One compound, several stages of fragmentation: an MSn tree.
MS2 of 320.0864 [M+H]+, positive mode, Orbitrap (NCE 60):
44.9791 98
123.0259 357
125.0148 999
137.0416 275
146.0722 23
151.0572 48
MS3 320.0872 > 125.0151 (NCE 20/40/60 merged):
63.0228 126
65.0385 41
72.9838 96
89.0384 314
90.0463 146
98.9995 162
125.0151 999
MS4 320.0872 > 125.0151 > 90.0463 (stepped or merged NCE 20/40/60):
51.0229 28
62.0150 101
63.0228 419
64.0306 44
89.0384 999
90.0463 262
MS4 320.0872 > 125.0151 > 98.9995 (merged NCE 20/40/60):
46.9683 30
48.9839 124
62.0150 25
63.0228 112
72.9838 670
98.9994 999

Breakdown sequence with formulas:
C17H19ClNOS+ -(C10H13NOS)-> C7H6Cl+ -(Cl)-> C7H6+
C17H19ClNOS+ -(C10H13NOS)-> C7H6Cl+ -(C2H2)-> C5H4Cl+
Formula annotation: C17H18ClNOS. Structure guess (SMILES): Cc1ccc(SCCC(=O)NCc2ccccc2Cl)cc1.
